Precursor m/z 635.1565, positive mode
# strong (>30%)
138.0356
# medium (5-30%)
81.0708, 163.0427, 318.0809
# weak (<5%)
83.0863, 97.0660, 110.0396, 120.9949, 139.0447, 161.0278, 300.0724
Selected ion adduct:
[2M+H]+
Formula:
C13H16FNO5S
Give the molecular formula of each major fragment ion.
318.0809 C13H17FNO5S+, 163.0427 C6H11O3S+, 81.0708 C6H9+
Best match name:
4-fluoro-3-[(oxan-2-yl)methanesulfonamido]benzoic acid
Give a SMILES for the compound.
O=C(O)c1ccc(F)c(NS(=O)(=O)CC2CCCCO2)c1
MS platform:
Bruker timsTOF Pro 2
CE:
stepped 20/40/60 eV
CCS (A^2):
236.3
